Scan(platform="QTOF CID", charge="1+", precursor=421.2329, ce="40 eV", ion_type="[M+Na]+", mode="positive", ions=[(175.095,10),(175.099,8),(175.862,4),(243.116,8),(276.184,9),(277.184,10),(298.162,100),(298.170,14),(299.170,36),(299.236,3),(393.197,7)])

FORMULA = C21H30N6O2
GROUPS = amide; secondary amine; aniline nitrogen; pyrrolidine; pyrimidine
SMILES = c1c(CNC2CCN(c3nc(C(=O)N(C)C)nc(C)c3C)C2)noc1C1CCC1
